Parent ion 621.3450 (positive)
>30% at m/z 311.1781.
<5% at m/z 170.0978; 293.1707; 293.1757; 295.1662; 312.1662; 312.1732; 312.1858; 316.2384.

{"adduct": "[2M+H]+", "formula": "C16H23FN2O3", "precursor_ion": "C32H47F2N4O6+", "rdbe": "6", "smiles": "COc1cc(CCNC(=O)NCC2CCC(O)C2)ccc1F", "name": "1-[2-(4-fluoro-3-methoxyphenyl)ethyl]-3-[(3-hydroxycyclopentyl)methyl]urea", "instrument": "Bruker timsTOF Pro 2", "collision_energy": "20 eV", "ccs": "242.4"}
